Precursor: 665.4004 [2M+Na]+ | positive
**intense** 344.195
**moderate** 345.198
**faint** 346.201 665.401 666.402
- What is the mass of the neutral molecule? 321.2052
- Formula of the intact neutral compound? C17H27N3O3
- Major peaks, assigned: 344.195 C17H27N3NaO3+
- Instrument: Bruker timsTOF Pro 2
- Collision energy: 20 eV
- CCS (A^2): 266.4
